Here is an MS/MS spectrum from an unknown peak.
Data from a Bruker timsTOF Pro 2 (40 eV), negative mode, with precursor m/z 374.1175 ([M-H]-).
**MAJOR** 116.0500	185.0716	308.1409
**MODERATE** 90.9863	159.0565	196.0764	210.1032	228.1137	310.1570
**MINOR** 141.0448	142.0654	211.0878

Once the [M-H]- adduct is accounted for, M = 374.1175 + 1.0073 = 375.1248 Da.
106 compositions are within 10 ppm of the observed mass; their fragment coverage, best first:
C18H21N3O4S -1.3 ppm, 100%
C12H22N7O3PS +1.4 ppm, 100%
C11H18FN9O3S +2.8 ppm, 100%
Rather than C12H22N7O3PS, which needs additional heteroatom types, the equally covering C18H21N3O4S is selected (-1.3 ppm, RDBE 10).
Sub-formulas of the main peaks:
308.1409 C18H18N3O2-, loss of H2O2S
228.1137 C13H14N3O-, loss of C5H6O3S
210.1032 C13H12N3-, loss of C5H8O4S
185.0716 C11H9N2O-, loss of C7H11NO3S
159.0565 C9H7N2O-, loss of C9H13NO3S
116.0500 C8H6N-, loss of C10H14N2O4S
90.9863 C2H3O2S-, loss of C16H17N3O2
Fragment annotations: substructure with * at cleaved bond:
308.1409 *CCC(C*)C(=O)N1CCN(C(=O)c2cc3ccccc3[nH]2)CC1
228.1137 *N1CCN(C(=O)c2cc3ccccc3[nH]2)CC1
159.0565 *N(*)C(=O)c1cc2ccccc2[nH]1
116.0500 *c1cc2ccccc2[nH]1
It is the C18H21N3O4S compound drawn as O=C(c1cc2ccccc2[nH]1)N1CCN(C(=O)C2CCS(=O)(=O)C2)CC1.
